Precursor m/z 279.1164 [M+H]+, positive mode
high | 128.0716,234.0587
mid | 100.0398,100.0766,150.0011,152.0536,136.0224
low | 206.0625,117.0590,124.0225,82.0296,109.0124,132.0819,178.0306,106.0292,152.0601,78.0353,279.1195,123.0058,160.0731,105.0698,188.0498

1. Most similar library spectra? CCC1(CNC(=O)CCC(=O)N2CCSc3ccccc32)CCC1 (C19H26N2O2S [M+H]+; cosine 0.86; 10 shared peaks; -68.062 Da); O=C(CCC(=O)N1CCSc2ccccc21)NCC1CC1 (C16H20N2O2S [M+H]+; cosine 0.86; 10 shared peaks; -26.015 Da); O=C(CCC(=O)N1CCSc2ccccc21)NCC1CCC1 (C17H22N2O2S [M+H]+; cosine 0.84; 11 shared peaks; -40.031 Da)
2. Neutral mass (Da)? 278.1089
3. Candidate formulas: C14H18N2O2S (+0.8 ppm), C22H14 (-1.5 ppm), C6H17ClF2N6O2 (+7.8 ppm), C14H15FN2O3 (+8.8 ppm), C11H20Cl2N4 (+9.4 ppm); 28 CHNOPSFCl formulas within 10 ppm
4. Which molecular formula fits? C14H18N2O2S
5. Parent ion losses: C2H7N (dimethylamine or ethylamine) to 234.0587
6. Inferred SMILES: CCNC(=O)CCC(=O)N1CCSc2ccccc21
7. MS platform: Bruker timsTOF Pro 2
8. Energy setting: 20/40/60 eV combined
9. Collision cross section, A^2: 245.5
